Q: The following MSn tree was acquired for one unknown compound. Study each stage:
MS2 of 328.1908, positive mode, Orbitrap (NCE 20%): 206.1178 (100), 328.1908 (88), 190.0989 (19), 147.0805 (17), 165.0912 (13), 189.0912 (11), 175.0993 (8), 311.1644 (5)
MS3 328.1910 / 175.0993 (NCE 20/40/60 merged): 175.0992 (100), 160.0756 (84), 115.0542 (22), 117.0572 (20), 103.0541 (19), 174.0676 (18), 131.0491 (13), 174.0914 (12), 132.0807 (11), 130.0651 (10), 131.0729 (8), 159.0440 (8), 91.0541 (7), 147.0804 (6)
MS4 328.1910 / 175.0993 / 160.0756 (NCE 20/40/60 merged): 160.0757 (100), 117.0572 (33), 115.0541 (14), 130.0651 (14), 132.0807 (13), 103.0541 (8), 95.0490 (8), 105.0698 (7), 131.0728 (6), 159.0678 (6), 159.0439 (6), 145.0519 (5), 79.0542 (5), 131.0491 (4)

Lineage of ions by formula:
C20H26NO3+, minus C9H13O2 gives C11H13NO+, minus CH3 gives C10H10NO+
How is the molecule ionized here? [M+H]+
From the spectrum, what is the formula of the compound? C20H25NO3
Translate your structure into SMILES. CCc1ccc(OCC2NCCc3cc(OC)c(OC)cc32)cc1
